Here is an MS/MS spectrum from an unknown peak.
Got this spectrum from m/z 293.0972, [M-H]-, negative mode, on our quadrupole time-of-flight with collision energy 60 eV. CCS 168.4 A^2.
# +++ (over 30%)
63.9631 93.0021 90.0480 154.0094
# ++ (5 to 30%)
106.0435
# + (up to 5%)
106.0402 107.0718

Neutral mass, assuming [M-H]-: 293.0972 + 1.0073 = 294.1045 Da.
Note: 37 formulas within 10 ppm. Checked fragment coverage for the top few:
C14H18N2O3S +2.3 ppm, 100%
C12H23O4PS -3.4 ppm, 98%
C8H19N6O2PS +5.8 ppm, 100%
C11H22N2O3S2 -9.2 ppm, 100%
While C14H18N2O3S and C11H22N2O3S2 explain an equal share of the peaks, the assignment goes to C14H18N2O3S (+2.3 ppm, RDBE 7).
Explaining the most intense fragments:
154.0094 C7H6O2S-, loss of C7H11N2O
93.0021 C2H5O2S-, loss of C12H12N2O
90.0480 C7H6-, loss of C7H11N2O3S
63.9631 O2S-, loss of C14H17N2O
Q: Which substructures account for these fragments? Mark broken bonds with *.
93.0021 *S(=O)(=O)CC
90.0480 *Cc1cccc(*)c1
Assigned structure S(=O)(=O)(CC)c1cccc(CC(=O)NC(C)CC#N)c1; molecular formula C14H18N2O3S.
